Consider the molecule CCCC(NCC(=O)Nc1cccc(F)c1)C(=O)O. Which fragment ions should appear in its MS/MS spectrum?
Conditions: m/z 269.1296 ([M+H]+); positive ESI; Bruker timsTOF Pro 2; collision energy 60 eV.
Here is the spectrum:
strong (>30%): 84.0812 [C5H10N+] 124.0564 [C7H7FN+] 95.0300 [C6H4F+]
medium (5-30%): 97.0456 [C6H6F+] 102.0921 [C5H12NO+] 112.0566 [C6H7FN+] 96.0387 [C6H5F+] 72.0820 [C4H10N+]
CCS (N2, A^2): 166.8
